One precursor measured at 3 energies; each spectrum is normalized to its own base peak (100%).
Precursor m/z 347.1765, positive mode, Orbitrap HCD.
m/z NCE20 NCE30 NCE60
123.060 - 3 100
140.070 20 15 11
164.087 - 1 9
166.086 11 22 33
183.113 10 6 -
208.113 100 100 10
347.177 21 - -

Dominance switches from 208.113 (C12H15FNO+) to 123.060 (C8H8F+) across the collision energy range.
- Which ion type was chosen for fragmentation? [M+H]+
- Assign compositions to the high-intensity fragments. 208.113 C12H15FNO+, 166.086 C9H12NO2+, 140.070 C7H10NO2+, 123.060 C8H8F+
- Provide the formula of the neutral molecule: C19H23FN2O3
- Resolved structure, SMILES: c1c(OC)cc(C)n(CCNC(=O)CCc2ccc(F)c(C)c2)c1=O
